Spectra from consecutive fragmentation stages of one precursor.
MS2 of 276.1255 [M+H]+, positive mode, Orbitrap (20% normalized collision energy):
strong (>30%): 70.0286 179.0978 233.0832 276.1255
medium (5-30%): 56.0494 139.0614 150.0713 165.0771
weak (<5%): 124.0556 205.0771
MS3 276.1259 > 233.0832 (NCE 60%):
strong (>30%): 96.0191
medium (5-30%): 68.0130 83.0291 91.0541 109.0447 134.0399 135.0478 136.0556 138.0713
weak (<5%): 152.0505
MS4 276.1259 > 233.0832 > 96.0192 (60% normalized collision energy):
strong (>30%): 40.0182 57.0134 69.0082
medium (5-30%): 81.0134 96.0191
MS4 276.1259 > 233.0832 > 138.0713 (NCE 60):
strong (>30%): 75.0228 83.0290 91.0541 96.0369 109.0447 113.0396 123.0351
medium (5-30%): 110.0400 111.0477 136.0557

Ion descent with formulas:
C13H15FN5O+ -(C2H5N)-> C11H10FN4O+ -(C8H8FN)-> C3H2N3O+
C13H15FN5O+ -(C2H5N)-> C11H10FN4O+ -(C3HN3O)-> C8H9FN+
Formula: C13H14FN5O
Smiles: c1cc(N2CCN(C(=O)c3cn[nH]n3)CC2)ccc1F
